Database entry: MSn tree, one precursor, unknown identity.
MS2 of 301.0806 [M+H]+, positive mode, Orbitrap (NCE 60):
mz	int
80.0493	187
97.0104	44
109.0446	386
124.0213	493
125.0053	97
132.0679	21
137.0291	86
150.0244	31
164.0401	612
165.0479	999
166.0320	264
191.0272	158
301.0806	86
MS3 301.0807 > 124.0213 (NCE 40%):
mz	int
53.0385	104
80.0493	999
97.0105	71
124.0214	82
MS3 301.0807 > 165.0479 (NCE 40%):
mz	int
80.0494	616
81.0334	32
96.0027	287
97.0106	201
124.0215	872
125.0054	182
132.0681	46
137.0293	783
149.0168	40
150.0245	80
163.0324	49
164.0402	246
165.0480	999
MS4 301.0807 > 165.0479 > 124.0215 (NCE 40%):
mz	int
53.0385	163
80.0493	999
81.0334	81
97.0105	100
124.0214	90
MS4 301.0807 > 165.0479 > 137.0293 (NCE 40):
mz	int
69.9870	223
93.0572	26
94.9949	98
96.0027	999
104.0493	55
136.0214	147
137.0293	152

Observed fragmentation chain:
C16H14FN2OS+ -(C8H5FO)-> C8H9N2S+ -(C2H3N)-> C6H6NS+
C16H14FN2OS+ -(C8H5FO)-> C8H9N2S+ -(CH2N)-> C7H7NS+
{"formula": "C16H13FN2OS", "smiles": "Cc1nc2ccc(NC(=O)Cc3ccc(F)cc3)cc2s1"}
